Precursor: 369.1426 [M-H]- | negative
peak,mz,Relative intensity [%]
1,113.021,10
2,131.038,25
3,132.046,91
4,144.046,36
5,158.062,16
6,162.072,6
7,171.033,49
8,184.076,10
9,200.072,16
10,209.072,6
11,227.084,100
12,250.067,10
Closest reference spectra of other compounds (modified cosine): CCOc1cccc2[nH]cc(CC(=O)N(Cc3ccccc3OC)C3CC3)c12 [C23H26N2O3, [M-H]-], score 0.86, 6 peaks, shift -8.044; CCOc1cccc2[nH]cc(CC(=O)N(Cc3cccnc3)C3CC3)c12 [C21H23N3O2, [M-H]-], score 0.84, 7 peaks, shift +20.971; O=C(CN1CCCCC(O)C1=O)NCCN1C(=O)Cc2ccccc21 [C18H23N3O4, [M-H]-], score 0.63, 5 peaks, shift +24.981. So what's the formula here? C21H20F2N2O2. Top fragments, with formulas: 227.084 C13H11N2O2-, 171.033 C10H5NO2-, 132.046 C8H6NO-. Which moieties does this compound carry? amide; methoxy; benzene ring; indole; aryl fluoride. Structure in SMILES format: COc1cccc2[nH]cc(CC(=O)N(Cc3ccc(F)cc3F)C3CC3)c12. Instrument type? Bruker timsTOF Pro 2. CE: 40 eV. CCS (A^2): 181.0.
